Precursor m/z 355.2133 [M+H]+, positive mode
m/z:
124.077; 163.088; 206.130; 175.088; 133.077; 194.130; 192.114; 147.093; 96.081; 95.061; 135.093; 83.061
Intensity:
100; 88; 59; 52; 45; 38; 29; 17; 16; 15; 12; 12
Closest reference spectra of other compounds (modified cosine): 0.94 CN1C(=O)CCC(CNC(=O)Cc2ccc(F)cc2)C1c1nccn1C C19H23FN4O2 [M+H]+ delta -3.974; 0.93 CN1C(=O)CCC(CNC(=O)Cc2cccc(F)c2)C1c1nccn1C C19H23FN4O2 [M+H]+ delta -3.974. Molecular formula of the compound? C20H26N4O2. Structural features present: amide; lactam; benzene ring; imidazole. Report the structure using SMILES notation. Cc1ccccc1CC(=O)NCC1CCC(=O)N(C)C1c1nccn1C. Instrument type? Bruker timsTOF Pro 2. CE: 40 eV. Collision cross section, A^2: 183.9.
